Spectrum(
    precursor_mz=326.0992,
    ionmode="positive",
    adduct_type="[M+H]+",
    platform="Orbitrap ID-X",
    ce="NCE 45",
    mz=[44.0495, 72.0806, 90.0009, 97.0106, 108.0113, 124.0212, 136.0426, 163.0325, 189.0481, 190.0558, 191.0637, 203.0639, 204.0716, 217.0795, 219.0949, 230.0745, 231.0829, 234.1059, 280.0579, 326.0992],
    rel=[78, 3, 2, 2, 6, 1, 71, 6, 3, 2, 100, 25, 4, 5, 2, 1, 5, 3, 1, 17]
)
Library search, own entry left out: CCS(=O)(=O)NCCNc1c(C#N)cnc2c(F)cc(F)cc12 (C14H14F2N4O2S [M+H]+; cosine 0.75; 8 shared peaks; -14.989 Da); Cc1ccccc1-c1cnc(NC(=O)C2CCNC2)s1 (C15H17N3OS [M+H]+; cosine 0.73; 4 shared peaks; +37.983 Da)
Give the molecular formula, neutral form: C14H19N3O2S2
Main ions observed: 191.0637 C10H11N2S+; 136.0426 C4H10NO2S+; 44.0495 C2H6N+
Compound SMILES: CCS(=O)(=O)NCCn1nc(-c2ccsc2)cc1C1CC1
